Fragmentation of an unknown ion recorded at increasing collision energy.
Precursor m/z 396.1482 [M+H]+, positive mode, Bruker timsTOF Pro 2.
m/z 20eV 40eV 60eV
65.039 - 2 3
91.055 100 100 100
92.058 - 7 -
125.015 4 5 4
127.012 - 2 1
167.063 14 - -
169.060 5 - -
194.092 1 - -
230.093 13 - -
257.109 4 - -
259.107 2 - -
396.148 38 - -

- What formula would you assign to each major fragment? 230.093 C12H12N3O2+, 167.063 C10H12Cl+, 91.055 C7H7+
- Write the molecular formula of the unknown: C22H22ClN3O2
- Annotation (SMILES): CC(C)C(NC(=O)c1ccc(=O)n(Cc2ccccc2)n1)c1ccc(Cl)cc1
- Identify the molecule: 1-benzyl-N-[1-(4-chlorophenyl)-2-methylpropyl]-6-oxo-1,6-dihydropyridazine-3-carboxamide
